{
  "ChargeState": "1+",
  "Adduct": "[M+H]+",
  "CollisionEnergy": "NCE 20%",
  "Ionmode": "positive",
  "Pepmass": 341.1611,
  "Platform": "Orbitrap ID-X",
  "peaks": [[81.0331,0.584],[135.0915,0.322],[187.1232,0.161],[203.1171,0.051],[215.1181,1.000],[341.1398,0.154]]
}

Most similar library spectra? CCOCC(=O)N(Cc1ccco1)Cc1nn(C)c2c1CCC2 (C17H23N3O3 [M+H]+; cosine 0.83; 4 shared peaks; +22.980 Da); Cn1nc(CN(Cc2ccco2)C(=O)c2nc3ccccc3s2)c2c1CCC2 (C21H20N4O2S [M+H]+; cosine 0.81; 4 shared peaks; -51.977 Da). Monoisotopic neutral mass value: 340.1535. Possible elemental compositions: C17H28Cl2F2 (+0.6 ppm), C18H20N4O3 (+0.8 ppm), C14H25FO8 (+1.4 ppm), C10H24N6O5S (+2.7 ppm); 25 CHNOPSFCl formulas within 5 ppm. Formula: C18H20N4O3. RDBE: 11. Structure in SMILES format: Cc1cc(C(=O)N(Cc2cc(C3CC3)n(C)n2)Cc2ccco2)no1.
